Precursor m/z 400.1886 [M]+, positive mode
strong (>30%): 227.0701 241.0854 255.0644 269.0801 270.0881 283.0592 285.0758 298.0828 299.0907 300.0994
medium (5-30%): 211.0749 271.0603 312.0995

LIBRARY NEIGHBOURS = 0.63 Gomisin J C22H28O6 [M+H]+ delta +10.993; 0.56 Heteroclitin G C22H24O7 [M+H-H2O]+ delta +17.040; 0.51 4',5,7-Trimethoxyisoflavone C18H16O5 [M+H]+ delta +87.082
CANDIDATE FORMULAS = C17H34Cl2N2O4 (-1.0 ppm), C23H28O6 (+1.4 ppm), C17H24N10S (-3.7 ppm), C20H33Cl2F3 (-5.0 ppm); 53 CHNOPSFCl formulas within 5 ppm
FORMULA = C23H28O6
NP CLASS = Shikimates and Phenylpropanoids; Lignans; Dibenzocyclooctadienes lignans
SMILES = COc1cc2c(c(OC)c1OC)-c1c(cc3c(c1OC)OCO3)CC(C)C(C)C2
NAME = Schisandrin B
INSTRUMENT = Orbitrap ID-X
COLLISION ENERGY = NCE 60%
